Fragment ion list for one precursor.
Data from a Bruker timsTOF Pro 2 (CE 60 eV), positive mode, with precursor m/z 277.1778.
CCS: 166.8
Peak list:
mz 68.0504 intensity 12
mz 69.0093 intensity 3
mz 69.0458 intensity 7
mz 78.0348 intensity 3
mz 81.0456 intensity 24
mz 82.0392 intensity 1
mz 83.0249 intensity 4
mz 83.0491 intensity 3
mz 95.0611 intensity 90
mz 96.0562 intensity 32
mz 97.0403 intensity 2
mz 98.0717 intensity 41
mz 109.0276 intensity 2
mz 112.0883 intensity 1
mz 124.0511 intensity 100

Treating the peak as [M+H]+ leaves a neutral of 277.1778 - 1.0073 = 276.1705 Da.
For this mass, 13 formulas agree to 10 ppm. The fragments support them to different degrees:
C10H21FN6O2 -1.7 ppm, 100%
C13H20N6O +2.4 ppm, 100%
C11H25N4O2P -3.6 ppm, 68%
Fragment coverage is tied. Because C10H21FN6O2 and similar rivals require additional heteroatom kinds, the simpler C13H20N6O is chosen (+2.4 ppm; RDBE 7).
Identify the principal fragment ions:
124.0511 C5H6N3O+, loss of C8H15N3
98.0717 C4H8N3+, loss of C9H13N3O
96.0562 C4H6N3+, loss of C9H15N3O
95.0611 C5H7N2+, loss of C8H14N4O
81.0456 C4H5N2+, loss of C9H16N4O
Fragments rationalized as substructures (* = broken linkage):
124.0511 *C(=O)Nc1cc(C)n(*)n1
98.0717 *Nc1cc(C)n(*)n1
96.0562 *Nc1cc(C)n(*)n1
95.0611 *CCc1cn[nH]c1
Everything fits Cc1cc(NC(=O)NCCc2cn[nH]c2)nn1C(C)C, a C13H20N6O molecule.
